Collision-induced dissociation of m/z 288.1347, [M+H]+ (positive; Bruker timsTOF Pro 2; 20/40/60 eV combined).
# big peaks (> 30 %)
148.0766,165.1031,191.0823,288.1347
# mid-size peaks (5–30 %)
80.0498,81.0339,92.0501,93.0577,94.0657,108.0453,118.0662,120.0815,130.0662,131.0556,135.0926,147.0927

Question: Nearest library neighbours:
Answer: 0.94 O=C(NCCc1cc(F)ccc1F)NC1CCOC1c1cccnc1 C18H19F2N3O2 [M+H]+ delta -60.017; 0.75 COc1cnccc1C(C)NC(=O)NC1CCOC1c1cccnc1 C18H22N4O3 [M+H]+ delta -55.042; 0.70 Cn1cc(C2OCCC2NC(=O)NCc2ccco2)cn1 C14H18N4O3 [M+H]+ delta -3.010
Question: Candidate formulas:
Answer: C8H17N9OS (-0.9 ppm), C15H17N3O3 (+1.5 ppm), C9H23Cl2N5O (-1.9 ppm); 28 CHNOPSFCl formulas within 10 ppm
Question: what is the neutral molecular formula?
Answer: C15H17N3O3
Question: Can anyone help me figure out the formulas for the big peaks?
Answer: 191.0823 C10H11N2O2+, 165.1031 C9H13N2O+, 148.0766 C9H10NO+
Question: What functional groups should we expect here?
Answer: urea; pyridine; furan
Question: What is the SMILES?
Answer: O=C(NCc1ccoc1)NC1CCOC1c1cccnc1
Question: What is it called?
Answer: 3-[(furan-3-yl)methyl]-1-[(2R,3S)-2-(pyridin-3-yl)oxolan-3-yl]urea
